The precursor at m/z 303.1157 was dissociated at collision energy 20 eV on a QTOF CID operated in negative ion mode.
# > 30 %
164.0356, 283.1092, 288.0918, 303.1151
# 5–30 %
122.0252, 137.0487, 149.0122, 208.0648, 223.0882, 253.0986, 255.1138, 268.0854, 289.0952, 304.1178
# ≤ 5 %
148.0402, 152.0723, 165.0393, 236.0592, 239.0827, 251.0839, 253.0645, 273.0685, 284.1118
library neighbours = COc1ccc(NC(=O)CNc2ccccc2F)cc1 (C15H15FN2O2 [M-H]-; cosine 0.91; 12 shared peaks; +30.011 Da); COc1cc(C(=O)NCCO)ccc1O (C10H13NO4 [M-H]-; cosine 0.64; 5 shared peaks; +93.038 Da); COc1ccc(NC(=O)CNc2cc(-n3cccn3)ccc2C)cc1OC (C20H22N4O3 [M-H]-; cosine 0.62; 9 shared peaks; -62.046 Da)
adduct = [M-H]-
formula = C16H17FN2O3
fragments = 288.0918 C15H13FN2O3-, 283.1092 C16H15N2O3-, 268.0854 C15H12N2O3-, 223.0882 C14H11N2O-, 164.0356 C8H6NO3-
smiles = COc1ccc(NC(=O)CNc2ccccc2F)c(OC)c1
